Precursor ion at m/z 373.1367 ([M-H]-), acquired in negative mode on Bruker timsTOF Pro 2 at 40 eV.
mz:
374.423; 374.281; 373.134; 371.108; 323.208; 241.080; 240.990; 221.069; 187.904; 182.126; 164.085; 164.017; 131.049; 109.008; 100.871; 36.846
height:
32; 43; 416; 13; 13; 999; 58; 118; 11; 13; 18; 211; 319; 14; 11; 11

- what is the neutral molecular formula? C20H20F2N2O3
- Fragmentation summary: 241.080 C11H11F2N2O2-; 131.049 C9H7O-
- Anyone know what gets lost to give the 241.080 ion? C9H8O
- Unsaturation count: 11
- Structure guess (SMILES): Cc1ccc(CC(=O)N2CCN(C(=O)c3c(F)ccc(O)c3F)CC2)cc1
- Give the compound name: 1-[4-(2,6-difluoro-3-hydroxybenzoyl)piperazin-1-yl]-2-(4-methylphenyl)ethan-1-one
